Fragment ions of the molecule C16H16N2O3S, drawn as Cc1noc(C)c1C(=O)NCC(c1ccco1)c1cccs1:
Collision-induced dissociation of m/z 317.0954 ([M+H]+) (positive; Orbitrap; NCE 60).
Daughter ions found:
+++, 30-100%: 82.0289, 109.0110. ++, 5-30%: 43.0180, 65.0387, 93.0337, 115.0546, 124.0398, 134.0190, 149.0426, 177.0377. +, 0-5%: 110.9903, 116.0624.
